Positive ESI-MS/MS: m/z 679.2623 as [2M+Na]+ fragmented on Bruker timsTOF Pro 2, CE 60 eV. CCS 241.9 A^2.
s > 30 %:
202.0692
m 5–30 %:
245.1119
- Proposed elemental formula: C17H20N4OS
